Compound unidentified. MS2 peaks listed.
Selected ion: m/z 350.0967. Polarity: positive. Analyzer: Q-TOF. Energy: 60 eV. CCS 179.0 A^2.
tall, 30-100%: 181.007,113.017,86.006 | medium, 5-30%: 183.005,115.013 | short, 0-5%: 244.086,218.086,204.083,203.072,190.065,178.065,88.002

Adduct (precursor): [M+H]+
Assign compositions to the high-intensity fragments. 181.007 C7H5N2O2S+; 113.017 C4H5N2S+
m/z 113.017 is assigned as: C4H5N2S+
Going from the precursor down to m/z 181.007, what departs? C12H11N
Give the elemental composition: C19H15N3O2S
Identify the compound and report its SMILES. O=C(Nc1ccccc1-c1ccccc1)c1cnc2n(c1=O)CCS2
Name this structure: N-{[1,1'-biphenyl]-2-yl}-5-oxo-2H,3H,5H-[1,3]thiazolo[3,2-a]pyrimidine-6-carboxamide
